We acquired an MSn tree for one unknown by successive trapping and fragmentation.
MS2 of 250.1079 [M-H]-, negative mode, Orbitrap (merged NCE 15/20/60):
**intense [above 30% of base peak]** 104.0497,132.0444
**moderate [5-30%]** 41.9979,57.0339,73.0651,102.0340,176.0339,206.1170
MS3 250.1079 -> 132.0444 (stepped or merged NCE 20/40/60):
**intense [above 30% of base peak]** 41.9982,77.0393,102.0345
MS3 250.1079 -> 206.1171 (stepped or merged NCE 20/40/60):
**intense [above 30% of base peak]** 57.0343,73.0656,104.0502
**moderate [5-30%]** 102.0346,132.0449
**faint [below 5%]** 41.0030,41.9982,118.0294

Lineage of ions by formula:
C13H16NO4- -(CO2)-> C12H16NO2-
Question: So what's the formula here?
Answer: C13H17NO4
Question: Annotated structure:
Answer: CC(C)(C)OC(=O)NC(C(=O)O)c1ccccc1
Question: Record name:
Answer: Boc-Phg-OH
